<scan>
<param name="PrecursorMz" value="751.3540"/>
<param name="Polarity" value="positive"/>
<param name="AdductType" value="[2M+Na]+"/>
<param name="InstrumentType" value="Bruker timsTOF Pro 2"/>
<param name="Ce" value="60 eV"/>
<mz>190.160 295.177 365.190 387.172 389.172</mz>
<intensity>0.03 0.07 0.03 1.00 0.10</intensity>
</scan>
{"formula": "C19H28N2O3S", "smiles": "Cc1cccc(C2CCCCCN2C(=O)CCN2CCCS2(=O)=O)c1", "name": "2-{3-[2-(3-methylphenyl)azepan-1-yl]-3-oxopropyl}-1lambda6,2-thiazolidine-1,1-dione"}
